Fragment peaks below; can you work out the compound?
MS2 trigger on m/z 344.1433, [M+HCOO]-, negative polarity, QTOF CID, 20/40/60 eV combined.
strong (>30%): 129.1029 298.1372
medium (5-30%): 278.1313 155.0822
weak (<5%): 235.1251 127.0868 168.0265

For [M+HCOO]- the neutral molecule weighs 344.1433 - 44.9982 = 299.1451.
Mass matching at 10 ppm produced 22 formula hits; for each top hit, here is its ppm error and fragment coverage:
C9H17N9O3 -1.1 ppm, 100%
C17H21N3S -1.7 ppm, 100%
C14H19F2N3O2 +1.9 ppm, 100%
C17H18FN3O +5.7 ppm, 100%
C10H26N3O3PS +6.2 ppm, 100%
Coverage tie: C14H19F2N3O2 and C9H17N9O3. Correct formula C14H19F2N3O2, mass error +1.9 ppm, RDBE 6.
The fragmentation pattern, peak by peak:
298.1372 C14H18F2N3O2-, loss of formic acid from the adduct (CH2O2)
278.1313 C14H17FN3O2-, loss of CH3FO2
155.0822 C7H11N2O2-, loss of C8H9F2NO2
129.1029 C6H13N2O-, loss of C9H7F2NO3
Observed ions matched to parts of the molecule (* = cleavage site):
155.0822 *C(=O)NCC(=O)NCC(C)C
129.1029 *NCC(=O)NCC(C)C
Result: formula C14H19F2N3O2, SMILES Fc1ccc(F)c(CNC(=O)NCC(=O)NCC(C)C)c1
